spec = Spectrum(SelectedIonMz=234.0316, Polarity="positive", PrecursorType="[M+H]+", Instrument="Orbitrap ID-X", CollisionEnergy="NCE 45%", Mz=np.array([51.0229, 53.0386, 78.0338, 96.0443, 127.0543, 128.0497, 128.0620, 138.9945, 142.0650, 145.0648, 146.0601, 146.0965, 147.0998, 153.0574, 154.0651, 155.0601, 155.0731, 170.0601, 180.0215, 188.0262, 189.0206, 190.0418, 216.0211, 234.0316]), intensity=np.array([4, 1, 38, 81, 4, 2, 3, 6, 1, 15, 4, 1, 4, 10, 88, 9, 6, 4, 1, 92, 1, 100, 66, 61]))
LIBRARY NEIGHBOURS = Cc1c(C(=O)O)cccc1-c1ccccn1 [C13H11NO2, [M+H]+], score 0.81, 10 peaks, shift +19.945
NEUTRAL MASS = 233.0244
CANDIDATE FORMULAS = C12H8ClNO2 (-0.1 ppm), C11H8NO3P (+0.6 ppm), C7H5F2N3O4 (-2.1 ppm), C10H4FN3O3 (+2.8 ppm), C5H8ClN7S (-3.1 ppm); 11 CHNOPSFCl formulas within 5 ppm
FORMULA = C12H8ClNO2
FRAGMENTS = 216.0211 C12H7ClNO+; 190.0418 C11H9ClN+; 188.0262 C11H7ClN+; 154.0651 C11H8N+; 78.0338 C5H4N+
SMILES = O=C(O)c1cc(-c2ccccn2)ccc1Cl
